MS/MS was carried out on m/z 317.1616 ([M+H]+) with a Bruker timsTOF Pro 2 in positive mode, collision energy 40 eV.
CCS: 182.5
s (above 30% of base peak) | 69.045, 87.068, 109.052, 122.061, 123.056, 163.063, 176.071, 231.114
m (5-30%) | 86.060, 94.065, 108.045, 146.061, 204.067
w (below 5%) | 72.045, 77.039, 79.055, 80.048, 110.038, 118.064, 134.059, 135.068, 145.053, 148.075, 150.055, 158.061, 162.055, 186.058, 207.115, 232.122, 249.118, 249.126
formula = C16H20N4O3
fragments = 176.071 C10H10NO2+, 123.056 C6H7N2O+, 122.061 C7H8NO+
name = N-{4-[(dimethylcarbamoyl)methoxy]phenyl}-3-(1H-pyrazol-1-yl)propanamide
smiles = CN(C)C(=O)COc1ccc(NC(=O)CCn2cccn2)cc1
